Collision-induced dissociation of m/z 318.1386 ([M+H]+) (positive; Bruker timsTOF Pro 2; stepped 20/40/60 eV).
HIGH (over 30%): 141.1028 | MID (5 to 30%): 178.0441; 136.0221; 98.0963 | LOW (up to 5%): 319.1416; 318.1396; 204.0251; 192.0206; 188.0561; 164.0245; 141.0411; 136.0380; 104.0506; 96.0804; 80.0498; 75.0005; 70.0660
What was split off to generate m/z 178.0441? C7H12N2O
Molecular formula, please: C15H19N5OS
Inferred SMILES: CN1CCC(NC(=O)Nc2nc(-c3ccccc3)ns2)CC1
